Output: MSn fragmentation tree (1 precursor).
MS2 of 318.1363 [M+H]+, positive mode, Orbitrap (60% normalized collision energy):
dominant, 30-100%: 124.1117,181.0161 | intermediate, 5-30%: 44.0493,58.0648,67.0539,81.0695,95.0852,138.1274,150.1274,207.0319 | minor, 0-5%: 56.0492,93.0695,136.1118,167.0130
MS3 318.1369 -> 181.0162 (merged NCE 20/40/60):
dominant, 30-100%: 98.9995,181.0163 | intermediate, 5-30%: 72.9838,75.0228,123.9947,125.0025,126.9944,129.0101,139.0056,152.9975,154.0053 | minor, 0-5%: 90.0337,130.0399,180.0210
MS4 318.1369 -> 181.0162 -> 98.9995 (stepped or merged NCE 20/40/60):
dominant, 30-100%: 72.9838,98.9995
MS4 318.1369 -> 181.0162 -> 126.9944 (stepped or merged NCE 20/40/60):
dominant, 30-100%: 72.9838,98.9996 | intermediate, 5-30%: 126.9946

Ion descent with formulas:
C17H21ClN3O+ -(C9H15N)-> C8H6ClN2O+ -(C2H2N2)-> C6H4ClO+
- Elemental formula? C17H20ClN3O
- Structural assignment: Clc1ccc2oc(N3CC(N4CC5CCCC5C4)C3)nc2c1
